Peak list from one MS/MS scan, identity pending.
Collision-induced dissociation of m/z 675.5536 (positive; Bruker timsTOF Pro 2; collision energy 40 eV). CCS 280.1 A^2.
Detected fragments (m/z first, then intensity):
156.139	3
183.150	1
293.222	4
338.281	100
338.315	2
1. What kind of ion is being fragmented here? [2M+H]+
2. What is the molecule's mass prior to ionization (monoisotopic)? 337.2729
3. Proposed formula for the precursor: C38H71N6O4+
4. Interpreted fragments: 338.281 C19H36N3O2+; 293.222 C17H29N2O2+
5. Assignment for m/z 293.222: C17H29N2O2+
6. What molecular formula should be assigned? C19H35N3O2
7. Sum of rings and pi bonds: 4
8. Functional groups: tertiary amine; urea; piperidine
9. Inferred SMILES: CN(C)CC1CCC(NC(=O)N2CCC3(CCOCC3)CC2)CC1
